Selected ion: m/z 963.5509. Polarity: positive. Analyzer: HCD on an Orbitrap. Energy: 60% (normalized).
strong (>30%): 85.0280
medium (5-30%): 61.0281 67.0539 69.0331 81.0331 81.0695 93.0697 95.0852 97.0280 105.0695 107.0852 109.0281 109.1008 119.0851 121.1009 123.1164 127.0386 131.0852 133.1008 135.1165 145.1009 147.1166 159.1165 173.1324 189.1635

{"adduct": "[M+H]+", "neutral_mass": "962.5450", "fragments": "127.0386 C6H7O3+; 121.1009 C9H13+; 119.0851 C9H11+; 107.0852 C8H11+; 97.0280 C5H5O2+; 85.0280 C4H5O2+; 81.0695 C6H9+; 69.0331 C4H5O+", "formula": "C48H82O19", "rdbe": "8", "smiles": "CC(CCC(OC1OC(COC2OC(CO)C(O)C(O)C2O)C(O)C(O)C1OC1OC(CO)C(O)C(O)C1O)C(C)(C)O)C1CCC2(C)C3CC=C4C(CCC(O)C4(C)C)C3(C)C(O)CC12C", "name": "Mogroside III A1"}
